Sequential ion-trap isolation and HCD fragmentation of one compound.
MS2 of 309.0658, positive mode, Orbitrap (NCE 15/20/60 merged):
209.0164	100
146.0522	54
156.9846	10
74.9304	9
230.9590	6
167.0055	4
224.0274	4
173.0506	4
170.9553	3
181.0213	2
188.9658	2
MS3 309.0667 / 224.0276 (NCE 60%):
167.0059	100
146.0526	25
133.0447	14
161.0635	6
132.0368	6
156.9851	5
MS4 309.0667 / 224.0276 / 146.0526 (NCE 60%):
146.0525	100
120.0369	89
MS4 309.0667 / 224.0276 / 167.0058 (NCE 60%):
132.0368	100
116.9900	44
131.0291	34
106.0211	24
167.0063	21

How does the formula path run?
C12H11ClFN6O+, minus CH3N5 gives C11H8ClFNO+, minus CHClNO gives C10H7F+
C12H11ClFN6O+, minus CH3N5 gives C11H8ClFNO+, minus C2H3NO gives C9H5ClF+
adduct	[M+H]+
formula	C12H10ClFN6O
smiles	Nc1nnnn1NCc1ccc(-c2ccc(F)c(Cl)c2)o1
